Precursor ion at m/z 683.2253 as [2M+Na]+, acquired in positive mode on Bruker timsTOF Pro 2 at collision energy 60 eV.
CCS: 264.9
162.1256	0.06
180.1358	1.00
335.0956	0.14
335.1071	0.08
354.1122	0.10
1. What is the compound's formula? C13H22N4O2S2
2. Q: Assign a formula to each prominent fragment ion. 180.1358 C9H19NNaO+; 162.1256 C9H17NNa+
3. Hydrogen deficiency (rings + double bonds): 5
4. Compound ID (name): 1-[(1-hydroxycycloheptyl)methyl]-1-methyl-3-[3-(methylsulfanyl)-1,2,4-thiadiazol-5-yl]urea
5. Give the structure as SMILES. CSc1nsc(NC(=O)N(C)CC2(O)CCCCCC2)n1
